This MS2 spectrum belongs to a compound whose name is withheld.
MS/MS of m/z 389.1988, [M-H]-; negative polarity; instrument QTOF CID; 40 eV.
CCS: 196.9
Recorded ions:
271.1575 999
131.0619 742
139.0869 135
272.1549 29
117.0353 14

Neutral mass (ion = [M-H]-): 389.1988 + 1.0073 = 390.2061 Da.
Elemental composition C23H26N4O2 (+1.3 ppm, RDBE 13), picked from 76 formulas within 10 ppm.
Diagnostic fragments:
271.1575 C15H19N4O-, loss of C8H6O
139.0869 C7H11N2O-, loss of C16H14N2O
131.0619 C8H7N2-, loss of C15H18N2O2
Suggested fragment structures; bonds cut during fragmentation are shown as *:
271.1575 *N1CCCC1C(=O)NC(C)c1nc2ccccc2n1C
139.0869 *C(C)NC(=O)C1CCCN1*
131.0619 *c1nc2ccccc2n1C
Answer: N-[1-(1-methyl-1H-1,3-benzodiazol-2-yl)ethyl]-1-(2-phenylacetyl)pyrrolidine-2-carboxamide; C23H26N4O2; CC(NC(=O)C1CCCN1C(=O)Cc1ccccc1)c1nc2ccccc2n1C
